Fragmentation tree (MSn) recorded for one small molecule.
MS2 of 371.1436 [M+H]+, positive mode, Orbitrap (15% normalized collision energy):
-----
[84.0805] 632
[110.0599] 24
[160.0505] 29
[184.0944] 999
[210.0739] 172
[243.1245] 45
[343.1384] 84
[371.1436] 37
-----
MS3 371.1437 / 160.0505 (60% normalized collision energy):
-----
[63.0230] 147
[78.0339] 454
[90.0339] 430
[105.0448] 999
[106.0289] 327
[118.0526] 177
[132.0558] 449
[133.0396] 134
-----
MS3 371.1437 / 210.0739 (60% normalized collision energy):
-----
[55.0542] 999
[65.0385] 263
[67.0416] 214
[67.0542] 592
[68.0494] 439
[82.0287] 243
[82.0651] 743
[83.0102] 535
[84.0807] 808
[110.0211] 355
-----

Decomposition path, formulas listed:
C15H18F3N6O2+, minus C7H7N5 gives C8H11F3NO2+
Question: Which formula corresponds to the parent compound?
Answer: C15H17F3N6O2
Question: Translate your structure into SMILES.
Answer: O=C(Nc1ccc(-n2cnnn2)cc1)N1CCCC(OCC(F)(F)F)C1
